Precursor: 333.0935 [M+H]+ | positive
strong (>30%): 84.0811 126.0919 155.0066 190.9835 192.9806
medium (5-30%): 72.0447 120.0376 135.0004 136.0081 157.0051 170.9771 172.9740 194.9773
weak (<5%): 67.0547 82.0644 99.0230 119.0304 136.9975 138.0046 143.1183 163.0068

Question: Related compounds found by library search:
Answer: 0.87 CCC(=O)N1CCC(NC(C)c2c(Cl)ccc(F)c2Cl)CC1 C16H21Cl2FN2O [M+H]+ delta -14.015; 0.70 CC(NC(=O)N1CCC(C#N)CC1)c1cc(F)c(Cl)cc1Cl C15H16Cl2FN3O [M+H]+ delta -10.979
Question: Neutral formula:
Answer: C15H19Cl2FN2O
Question: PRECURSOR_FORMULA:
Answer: C15H20Cl2FN2O+
Question: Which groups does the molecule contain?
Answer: amide, secondary amine, benzene ring, piperidine, aryl fluoride, aryl chloride
Question: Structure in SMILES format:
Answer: CC(=O)N1CCC(NC(C)c2c(Cl)ccc(F)c2Cl)CC1
Question: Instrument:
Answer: Bruker timsTOF Pro 2
Question: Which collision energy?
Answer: 40 eV
Question: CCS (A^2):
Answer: 167.1
